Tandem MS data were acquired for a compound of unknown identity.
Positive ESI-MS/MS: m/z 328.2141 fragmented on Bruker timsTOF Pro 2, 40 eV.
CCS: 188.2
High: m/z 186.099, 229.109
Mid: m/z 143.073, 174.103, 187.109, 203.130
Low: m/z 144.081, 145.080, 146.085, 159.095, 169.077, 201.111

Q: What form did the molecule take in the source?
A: [M+H]+
Q: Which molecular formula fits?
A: C18H25N5O
Q: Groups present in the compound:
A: urea; pyridine; pyrazole
Q: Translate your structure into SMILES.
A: C=CCC(CC)NC(=O)NCc1ccc(-n2nc(C)cc2C)nc1
